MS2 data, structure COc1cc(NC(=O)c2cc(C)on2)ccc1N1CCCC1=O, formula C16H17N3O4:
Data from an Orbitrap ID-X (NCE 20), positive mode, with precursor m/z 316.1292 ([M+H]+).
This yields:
pico 316.129 intens. 100 = C16H18N3O4+,
pico 233.092 intens. 11 = C12H13N2O3+,
pico 274.118 intens. 4 = C14H16N3O3+
